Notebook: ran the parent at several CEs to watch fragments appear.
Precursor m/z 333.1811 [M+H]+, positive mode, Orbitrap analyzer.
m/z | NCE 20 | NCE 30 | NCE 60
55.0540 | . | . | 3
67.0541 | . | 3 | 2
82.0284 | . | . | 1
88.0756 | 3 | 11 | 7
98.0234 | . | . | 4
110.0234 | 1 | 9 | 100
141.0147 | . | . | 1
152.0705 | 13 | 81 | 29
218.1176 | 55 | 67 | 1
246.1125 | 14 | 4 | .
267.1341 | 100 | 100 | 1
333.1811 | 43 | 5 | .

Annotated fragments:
267.1341 C13H19N2O4+; 246.1125 C14H16NO3+; 218.1176 C13H16NO2+; 152.0705 C8H10NO2+; 88.0756 C4H10NO+
Based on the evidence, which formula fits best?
C18H24N2O4
Annotated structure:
CCCC(C(=O)N1CCOCC1)N1C(=O)C2C3C=CC(C3)C2C1=O
